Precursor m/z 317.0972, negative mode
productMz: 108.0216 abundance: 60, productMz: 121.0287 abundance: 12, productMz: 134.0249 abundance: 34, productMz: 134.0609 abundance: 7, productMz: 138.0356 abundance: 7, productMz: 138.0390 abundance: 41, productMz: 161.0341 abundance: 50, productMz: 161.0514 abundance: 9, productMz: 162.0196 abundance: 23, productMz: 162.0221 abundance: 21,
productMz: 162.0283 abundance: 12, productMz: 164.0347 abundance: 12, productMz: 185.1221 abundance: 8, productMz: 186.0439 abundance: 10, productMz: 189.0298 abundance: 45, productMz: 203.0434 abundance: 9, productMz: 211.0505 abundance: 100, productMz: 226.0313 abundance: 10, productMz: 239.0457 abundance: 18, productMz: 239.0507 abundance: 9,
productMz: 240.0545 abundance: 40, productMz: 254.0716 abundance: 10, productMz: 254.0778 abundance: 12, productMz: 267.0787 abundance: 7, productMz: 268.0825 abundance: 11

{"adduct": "[M-H]-", "candidate_formulas": "C16H18N2O3S (+2.1 ppm), C10H20F2N2O5S (-5.1 ppm), C9H21ClFN4O3P (+6.6 ppm), C8H17ClF2N6O3 (+8.2 ppm), C13H20Cl2N4O (+9.6 ppm); 65 CHNOPSFCl formulas within 10 ppm", "formula": "C16H18N2O3S", "fragments": "164.0347 C8H6NO3-, 162.0196 C8H4NO3-, 138.0390 C7H8NS-, 134.0609 C8H8NO-, 134.0249 C7H4NO2-, 121.0287 C7H5O2-, 108.0216 C6H4O2-", "smiles": "CN(Cc1nc2c(s1)CCCC2)C(=O)c1cc(O)cc(O)c1", "instrument": "Bruker timsTOF Pro 2", "collision_energy": "60 eV", "ccs": "185.5"}
